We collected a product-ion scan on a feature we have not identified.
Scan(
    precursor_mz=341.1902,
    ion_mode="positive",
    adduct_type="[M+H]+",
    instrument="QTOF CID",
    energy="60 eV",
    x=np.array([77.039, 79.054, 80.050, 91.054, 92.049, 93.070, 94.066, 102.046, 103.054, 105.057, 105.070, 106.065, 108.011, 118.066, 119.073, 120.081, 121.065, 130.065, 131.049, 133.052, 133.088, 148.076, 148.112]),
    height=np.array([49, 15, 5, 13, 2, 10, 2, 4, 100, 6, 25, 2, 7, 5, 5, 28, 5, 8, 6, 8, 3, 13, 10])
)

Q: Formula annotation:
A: C17H28N2O3S
Q: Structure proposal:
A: CC(C(=O)NC(C)C(C)(C)C)c1ccc(S(=O)(=O)N(C)C)cc1
